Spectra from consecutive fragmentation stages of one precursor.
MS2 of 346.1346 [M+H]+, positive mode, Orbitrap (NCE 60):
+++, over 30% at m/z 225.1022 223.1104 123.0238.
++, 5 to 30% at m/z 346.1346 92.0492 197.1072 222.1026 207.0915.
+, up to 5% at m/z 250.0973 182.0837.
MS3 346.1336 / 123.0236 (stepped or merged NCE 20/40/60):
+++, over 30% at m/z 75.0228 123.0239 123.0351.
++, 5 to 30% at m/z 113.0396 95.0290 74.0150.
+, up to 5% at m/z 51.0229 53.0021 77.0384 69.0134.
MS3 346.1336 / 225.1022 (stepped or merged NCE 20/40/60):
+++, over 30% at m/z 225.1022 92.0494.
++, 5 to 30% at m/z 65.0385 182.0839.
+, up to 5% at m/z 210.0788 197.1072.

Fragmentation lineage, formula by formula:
C21H17FN3O+, minus C14H13N3 gives C7H4FO+
1. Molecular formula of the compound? C21H16FN3O
2. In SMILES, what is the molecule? Cc1cc(-c2nc3ccccc3[nH]2)ccc1NC(=O)c1ccccc1F
